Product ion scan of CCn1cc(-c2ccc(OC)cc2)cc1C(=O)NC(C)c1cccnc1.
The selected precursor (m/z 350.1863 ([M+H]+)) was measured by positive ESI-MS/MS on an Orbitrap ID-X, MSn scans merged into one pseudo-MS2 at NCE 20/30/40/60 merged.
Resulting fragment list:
strong (over 30%):
158.0599, 173.0834 [C11H11NO+], 202.1225 [C13H16NO+], 350.1857 [C21H24N3O2+]
medium (5 to 30%):
106.0649 [C7H8N+], 130.0650, 149.0707 [C8H9N2O+], 174.0913 [C11H12NO+], 185.0833 [C12H11NO+], 186.0913 [C12H12NO+], 201.1147 [C13H15NO+], 228.1019 [C14H14NO2+]
